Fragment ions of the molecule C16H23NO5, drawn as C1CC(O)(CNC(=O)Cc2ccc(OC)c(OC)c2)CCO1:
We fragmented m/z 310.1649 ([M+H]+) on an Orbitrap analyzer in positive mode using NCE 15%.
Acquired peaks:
(84.081,5) (96.081,6) (97.065,23)
(114.091,13) (151.076,4) (196.097,5)
(262.144,15) (292.154,100)
